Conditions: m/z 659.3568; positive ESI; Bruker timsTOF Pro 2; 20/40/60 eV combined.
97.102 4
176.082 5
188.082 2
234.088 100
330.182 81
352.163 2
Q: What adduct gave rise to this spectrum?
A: [2M+H]+
Q: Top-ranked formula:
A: C18H23N3O3
Q: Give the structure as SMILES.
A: Cc1nnc(-c2cccc(NC(=O)COC3CCCC(C)C3)c2)o1
